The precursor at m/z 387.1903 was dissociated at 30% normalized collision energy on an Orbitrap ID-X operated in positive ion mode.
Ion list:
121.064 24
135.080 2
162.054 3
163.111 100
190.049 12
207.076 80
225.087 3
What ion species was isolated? [M+H]+. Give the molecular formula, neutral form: C21H26N2O5. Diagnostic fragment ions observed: 121.064 = methoxybenzyl. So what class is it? Benzoxazinones. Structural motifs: lactam, phenol, alcohol, methoxy, secondary amine, benzene ring. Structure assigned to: Olodaterol. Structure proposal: COc1ccc(CC(C)(C)NCC(O)c2cc(O)cc3c2OCC(=O)N3)cc1.
